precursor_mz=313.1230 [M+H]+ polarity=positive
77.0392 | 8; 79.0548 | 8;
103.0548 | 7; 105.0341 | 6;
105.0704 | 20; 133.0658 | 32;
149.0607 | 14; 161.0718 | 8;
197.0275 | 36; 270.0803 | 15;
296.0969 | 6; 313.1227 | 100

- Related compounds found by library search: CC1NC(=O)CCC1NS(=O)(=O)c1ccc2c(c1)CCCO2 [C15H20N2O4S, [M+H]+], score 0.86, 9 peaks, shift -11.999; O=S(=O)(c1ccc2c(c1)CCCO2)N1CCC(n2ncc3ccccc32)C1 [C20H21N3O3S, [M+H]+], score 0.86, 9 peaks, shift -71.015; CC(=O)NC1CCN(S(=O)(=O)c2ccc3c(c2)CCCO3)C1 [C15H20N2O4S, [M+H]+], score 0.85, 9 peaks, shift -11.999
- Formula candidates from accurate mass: C7H17F5N6S (+0.5 ppm), C14H20N2O4S (+4.3 ppm), C11H16N6O5 (-8.0 ppm); 50 CHNOPSFCl formulas within 10 ppm
- Formula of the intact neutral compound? C14H20N2O4S
- Deduce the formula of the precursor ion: C14H21N2O4S+
- Major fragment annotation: 197.0275 C9H9O3S+; 133.0658 C9H9O+; 105.0704 C8H9+
- What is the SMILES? NCC1CN(S(=O)(=O)c2ccc3c(c2)CCCO3)CCO1
- What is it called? 1-[4-(3,4-dihydro-2H-1-benzopyran-6-sulfonyl)morpholin-2-yl]methanamine
- Instrument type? Bruker timsTOF Pro 2
- CE: 20/40/60 eV combined
- CCS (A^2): 173.7
